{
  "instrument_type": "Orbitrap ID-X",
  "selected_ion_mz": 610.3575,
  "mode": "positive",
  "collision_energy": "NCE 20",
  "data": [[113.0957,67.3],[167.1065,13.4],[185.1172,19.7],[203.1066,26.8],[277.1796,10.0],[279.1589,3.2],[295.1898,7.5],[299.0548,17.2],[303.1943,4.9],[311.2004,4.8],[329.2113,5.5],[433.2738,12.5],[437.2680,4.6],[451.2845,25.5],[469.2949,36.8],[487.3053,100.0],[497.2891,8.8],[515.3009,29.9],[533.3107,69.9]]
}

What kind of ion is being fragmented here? [M+NH4]+
Suggest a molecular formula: C32H48O10
SMILES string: CC(=O)OC(C)(C)CCC(=O)C(C)(O)C1C(O)CC2(C)C3CC=C(C(C)(C)C(=O)O)C(CC(=O)O)C3(C)C(=O)CC12C
